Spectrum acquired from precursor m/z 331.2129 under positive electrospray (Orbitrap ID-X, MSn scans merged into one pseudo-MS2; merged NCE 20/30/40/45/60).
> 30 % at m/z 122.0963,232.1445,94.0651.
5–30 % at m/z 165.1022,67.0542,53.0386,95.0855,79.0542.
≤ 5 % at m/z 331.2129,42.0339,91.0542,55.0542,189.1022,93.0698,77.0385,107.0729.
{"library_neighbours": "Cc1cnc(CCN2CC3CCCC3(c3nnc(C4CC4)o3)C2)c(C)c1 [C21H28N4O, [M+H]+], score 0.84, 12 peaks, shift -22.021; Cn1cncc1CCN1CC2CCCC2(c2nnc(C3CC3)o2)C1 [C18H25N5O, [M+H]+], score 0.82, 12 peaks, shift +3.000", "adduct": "[M+H]+", "candidate_formulas": "C18H26N4O2 (+0.1 ppm), C9H28FN8O2P (-0.2 ppm), C15H30ClF3N2 (+2.0 ppm), C16H31N2O3P (-4.9 ppm); 13 CHNOPSFCl formulas within 5 ppm", "formula": "C18H26N4O2", "precursor_ion": "C18H27N4O2+", "fragments": "232.1445 C13H18N3O+; 165.1022 C9H13N2O+; 122.0963 C8H12N+; 94.0651 C6H8N+; 67.0542 C5H7+", "groups": "amide; tertiary amine; pyrrolidine", "smiles": "O=C(CN1CC2CCCC2(c2nnc(C3CC3)o2)C1)NCC1CC1"}
